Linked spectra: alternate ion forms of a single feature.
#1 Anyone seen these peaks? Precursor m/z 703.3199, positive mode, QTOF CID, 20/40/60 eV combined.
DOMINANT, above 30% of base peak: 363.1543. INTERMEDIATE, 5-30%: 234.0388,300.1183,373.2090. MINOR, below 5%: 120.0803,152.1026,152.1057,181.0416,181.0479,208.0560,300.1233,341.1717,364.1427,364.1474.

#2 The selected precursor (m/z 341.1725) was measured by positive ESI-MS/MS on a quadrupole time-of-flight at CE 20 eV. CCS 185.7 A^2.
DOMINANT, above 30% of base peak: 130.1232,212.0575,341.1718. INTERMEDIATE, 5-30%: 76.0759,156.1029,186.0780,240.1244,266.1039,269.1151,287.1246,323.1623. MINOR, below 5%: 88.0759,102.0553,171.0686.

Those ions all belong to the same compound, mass 340.1653 from 703.3199 as [2M+Na]+; 340.1652 from 341.1725 as [M+H]+.
1. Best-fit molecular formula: C17H20N6O2
2. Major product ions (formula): from the [M+H]+ precursor, 287.1246 C13H15N6O2+; 266.1039 C14H12N5O+; 212.0575 C10H6N5O+; 186.0780 C9H8N5+; 130.1232 C7H16NO+
3. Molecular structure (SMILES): N#Cc1cccnc1-n1cc(NC(=O)N(CCCO)C2CCC2)cn1
